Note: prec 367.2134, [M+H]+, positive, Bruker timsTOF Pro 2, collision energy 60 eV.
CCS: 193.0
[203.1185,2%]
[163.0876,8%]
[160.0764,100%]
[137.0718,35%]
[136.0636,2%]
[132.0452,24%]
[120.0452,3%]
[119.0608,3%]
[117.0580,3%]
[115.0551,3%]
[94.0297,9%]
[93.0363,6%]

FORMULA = C21H26N4O2
SMILES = CCOc1cccc(N2CCN(CCCc3nc4ccccc4o3)CC2)n1
